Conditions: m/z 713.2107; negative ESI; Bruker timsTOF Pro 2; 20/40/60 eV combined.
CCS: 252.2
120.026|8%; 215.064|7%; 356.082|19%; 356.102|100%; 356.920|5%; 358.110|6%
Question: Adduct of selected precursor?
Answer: [2M-H]-
Question: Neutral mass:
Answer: 357.1100
Question: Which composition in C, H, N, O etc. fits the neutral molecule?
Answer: C16H15F4N3O2
Question: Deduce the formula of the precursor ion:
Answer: C32H29F8N6O4-
Question: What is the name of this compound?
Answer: N-[1-acetyl-6-(trifluoromethyl)piperidin-3-yl]-3-cyano-4-fluorobenzamide
Question: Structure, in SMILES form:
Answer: CC(=O)N1CC(NC(=O)c2ccc(F)c(C#N)c2)CCC1C(F)(F)F
